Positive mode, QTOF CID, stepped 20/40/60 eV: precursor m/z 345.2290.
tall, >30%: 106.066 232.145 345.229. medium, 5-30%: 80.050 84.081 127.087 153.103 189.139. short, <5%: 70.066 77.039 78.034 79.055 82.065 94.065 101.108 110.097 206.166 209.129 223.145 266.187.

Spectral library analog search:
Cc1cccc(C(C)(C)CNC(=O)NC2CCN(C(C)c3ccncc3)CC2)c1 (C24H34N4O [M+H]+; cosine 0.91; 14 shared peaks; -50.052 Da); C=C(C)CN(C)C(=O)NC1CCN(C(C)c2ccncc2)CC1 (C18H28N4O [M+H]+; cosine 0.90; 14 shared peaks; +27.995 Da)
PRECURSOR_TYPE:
[M+H]+
Molecular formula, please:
C19H28N4O2
For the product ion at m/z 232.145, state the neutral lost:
C6H11NO
RDBE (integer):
8
Structure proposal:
CC(c1ccncc1)N1CCC(NC(=O)NC2CC3CCC2O3)CC1
